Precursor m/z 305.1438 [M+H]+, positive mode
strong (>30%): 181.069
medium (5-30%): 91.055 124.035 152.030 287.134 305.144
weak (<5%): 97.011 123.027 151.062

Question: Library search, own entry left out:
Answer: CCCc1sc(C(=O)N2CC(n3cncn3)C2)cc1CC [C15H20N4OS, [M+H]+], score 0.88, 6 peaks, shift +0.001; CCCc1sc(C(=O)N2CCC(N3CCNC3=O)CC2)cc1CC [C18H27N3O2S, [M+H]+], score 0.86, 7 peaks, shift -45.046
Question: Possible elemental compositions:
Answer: C15H20N4OS (+2.4 ppm), C7H16F4N8O (-5.9 ppm), C10H20F4N4S (+6.7 ppm), C17H21ClN2O (+7.5 ppm); 32 CHNOPSFCl formulas within 10 ppm
Question: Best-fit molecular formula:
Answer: C15H20N4OS
Question: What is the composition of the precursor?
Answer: C15H21N4OS+
Question: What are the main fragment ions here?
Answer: 287.134 C15H19N4S+, 181.069 C10H13OS+, 124.035 C7H8S+, 123.027 C7H7S+
Question: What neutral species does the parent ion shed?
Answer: H2O (water) to 287.134
Question: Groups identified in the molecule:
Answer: amide, thiophene, pyrimidine
Question: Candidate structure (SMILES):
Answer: CCCc1sc(C(=O)NCc2nccc(N)n2)cc1CC
Question: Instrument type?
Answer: Bruker timsTOF Pro 2
Question: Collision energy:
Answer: stepped 20/40/60 eV
Question: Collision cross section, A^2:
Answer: 180.6
